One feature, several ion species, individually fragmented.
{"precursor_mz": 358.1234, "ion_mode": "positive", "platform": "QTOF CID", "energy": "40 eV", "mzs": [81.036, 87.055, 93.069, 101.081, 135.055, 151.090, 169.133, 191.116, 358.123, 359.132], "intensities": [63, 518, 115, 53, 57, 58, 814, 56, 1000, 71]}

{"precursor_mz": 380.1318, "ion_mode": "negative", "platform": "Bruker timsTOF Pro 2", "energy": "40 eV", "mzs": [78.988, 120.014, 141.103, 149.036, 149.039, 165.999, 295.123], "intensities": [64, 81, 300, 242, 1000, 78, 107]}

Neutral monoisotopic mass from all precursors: 335.1342 from 358.1234 as [M+Na]+, 335.1336 from 380.1318 as [M+HCOO]-.
formula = C13H25N3O3S2
fragments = from the [M+HCOO]- precursor, 165.999 C4H8NO2S2-; 149.039 C4H9N2O2S-; 141.103 C7H13N2O-; 120.014 C3H6NO2S-
name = 1-cyclohexyl-3-[2-(thiomorpholine-4-sulfonyl)ethyl]urea
smiles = O=C(NCCS(=O)(=O)N1CCSCC1)NC1CCCCC1
